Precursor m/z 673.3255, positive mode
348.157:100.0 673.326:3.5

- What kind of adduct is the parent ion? [2M+Na]+
- Give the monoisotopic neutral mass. 325.1678
- Chemical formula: C20H23NO3
- Degree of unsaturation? 10
- Which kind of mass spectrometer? Bruker timsTOF Pro 2
- Energy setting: 20 eV
- CCS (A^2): 260.5
